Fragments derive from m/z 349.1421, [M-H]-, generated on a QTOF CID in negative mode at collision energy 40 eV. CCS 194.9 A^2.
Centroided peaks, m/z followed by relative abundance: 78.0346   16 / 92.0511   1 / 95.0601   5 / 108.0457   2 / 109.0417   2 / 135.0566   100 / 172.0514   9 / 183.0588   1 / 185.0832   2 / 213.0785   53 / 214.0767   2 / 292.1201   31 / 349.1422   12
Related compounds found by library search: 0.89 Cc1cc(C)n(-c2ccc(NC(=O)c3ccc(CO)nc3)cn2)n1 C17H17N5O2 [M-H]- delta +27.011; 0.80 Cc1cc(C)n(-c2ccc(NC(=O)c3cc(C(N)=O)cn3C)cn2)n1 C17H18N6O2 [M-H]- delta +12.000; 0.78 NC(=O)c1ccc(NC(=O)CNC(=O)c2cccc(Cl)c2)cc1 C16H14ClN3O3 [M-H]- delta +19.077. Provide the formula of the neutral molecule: C18H18N6O2. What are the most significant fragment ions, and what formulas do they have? 292.1201 C16H14N5O-, 213.0785 C11H9N4O-, 135.0566 C7H7N2O-, 95.0601 C5H7N2-, 78.0346 C5H4N-. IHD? 13. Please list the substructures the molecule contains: amide, pyridine, pyrazole. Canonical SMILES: CNC(=O)c1ccc(C(=O)Nc2ccc(-n3nc(C)cc3C)nc2)cn1.
